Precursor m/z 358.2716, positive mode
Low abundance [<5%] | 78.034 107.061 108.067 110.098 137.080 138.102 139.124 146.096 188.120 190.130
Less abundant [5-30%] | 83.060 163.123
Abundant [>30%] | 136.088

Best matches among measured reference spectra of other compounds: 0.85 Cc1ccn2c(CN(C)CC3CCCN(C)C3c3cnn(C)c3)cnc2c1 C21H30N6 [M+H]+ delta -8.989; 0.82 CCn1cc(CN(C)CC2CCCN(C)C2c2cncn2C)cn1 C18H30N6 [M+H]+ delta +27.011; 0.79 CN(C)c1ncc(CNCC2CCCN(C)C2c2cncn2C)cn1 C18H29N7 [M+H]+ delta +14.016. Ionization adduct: [M+H]+. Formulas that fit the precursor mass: C19H31N7 (+0.6 ppm), C16H32FN7O (-2.6 ppm), C18H35F4NO (-3.2 ppm), C23H35NO2 (-6.9 ppm); 11 CHNOPSFCl formulas within 10 ppm. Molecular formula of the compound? C19H31N7. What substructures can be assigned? tertiary amine, piperidine, imidazole, pyrimidine. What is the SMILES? CN(Cc1cnc(N(C)C)nc1)CC1CCCN(C)C1c1cncn1C. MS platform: Bruker timsTOF Pro 2. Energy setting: 40 eV. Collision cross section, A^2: 270.5.
